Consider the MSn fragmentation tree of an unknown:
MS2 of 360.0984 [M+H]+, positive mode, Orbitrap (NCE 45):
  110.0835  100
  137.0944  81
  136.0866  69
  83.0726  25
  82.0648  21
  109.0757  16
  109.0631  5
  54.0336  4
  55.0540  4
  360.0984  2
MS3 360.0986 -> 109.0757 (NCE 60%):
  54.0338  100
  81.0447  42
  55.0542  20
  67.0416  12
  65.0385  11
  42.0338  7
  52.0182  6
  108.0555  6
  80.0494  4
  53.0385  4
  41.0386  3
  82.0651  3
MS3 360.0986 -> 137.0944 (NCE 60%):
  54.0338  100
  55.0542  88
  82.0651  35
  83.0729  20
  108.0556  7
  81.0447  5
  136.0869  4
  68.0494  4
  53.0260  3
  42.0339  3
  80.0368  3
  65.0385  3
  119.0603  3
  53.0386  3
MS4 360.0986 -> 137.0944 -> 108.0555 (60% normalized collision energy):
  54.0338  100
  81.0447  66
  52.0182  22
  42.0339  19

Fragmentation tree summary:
C15H17F3N3O2S+ -(C9H8F3NO2S)-> C6H9N2+
C15H17F3N3O2S+ -(C8H6F3O2S)-> C7H11N3+ -(C2H5)-> C5H6N3+
1. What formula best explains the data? C15H16F3N3O2S
2. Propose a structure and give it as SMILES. O=S(=O)(Nc1cnn2c1CCCC2)c1ccc(CC(F)(F)F)cc1
